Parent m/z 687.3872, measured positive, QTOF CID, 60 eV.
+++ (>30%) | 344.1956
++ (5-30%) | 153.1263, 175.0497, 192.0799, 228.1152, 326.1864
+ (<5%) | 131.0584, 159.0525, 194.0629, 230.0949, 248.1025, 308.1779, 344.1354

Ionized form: [2M+H]+. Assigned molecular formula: C19H25N3O3. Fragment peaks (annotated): 344.1956 C19H26N3O3+; 326.1864 C19H24N3O2+; 228.1152 C13H14N3O+; 175.0497 C9H7N2O2+; 153.1263 C10H17O+. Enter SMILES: O=C(NC1CCOC2(CCCCC2)C1)c1ccc2[nH]c(CO)nc2c1.
